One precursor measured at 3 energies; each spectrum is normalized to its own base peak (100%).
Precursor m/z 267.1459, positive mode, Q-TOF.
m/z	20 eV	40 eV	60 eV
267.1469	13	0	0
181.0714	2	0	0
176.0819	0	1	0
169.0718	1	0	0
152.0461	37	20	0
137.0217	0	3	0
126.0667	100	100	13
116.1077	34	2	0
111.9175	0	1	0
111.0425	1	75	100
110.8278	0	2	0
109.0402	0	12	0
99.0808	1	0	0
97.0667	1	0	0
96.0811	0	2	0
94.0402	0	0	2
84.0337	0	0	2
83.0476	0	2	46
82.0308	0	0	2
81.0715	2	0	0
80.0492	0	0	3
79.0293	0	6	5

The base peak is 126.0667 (C5H8N3O+) when the collision energy is low and 111.0425 (C6H7O2+) when it is high.
{"adduct": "[M+H]+", "fragments": "152.0461 C6H6N3O2+, 126.0667 C5H8N3O+, 116.1077 C6H14NO+, 111.0425 C6H7O2+, 109.0402 C5H5N2O+, 83.0476 C5H7O+", "formula": "C12H18N4O3", "smiles": "COc1cncnc1NC(=O)NCC1(C)CCOC1"}
